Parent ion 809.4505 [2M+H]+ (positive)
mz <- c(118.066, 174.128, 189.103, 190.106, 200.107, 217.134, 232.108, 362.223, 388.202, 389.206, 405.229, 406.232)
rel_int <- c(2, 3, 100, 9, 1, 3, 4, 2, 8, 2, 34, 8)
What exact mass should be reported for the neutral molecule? 404.2212
State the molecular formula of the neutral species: C24H28N4O2
PRECURSOR_FORMULA: C48H57N8O4+
Fragment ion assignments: 405.229 C24H29N4O2+; 388.202 C24H26N3O2+; 232.108 C12H14N3O2+; 189.103 C11H13N2O+
What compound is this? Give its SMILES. CC(NC(=O)c1cc2cc(C(C)(C)C)ccc2[nH]1)c1cccc(N2CCNC2=O)c1
Instrument: Bruker timsTOF Pro 2
Energy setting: 20/40/60 eV combined
CCS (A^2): 286.8
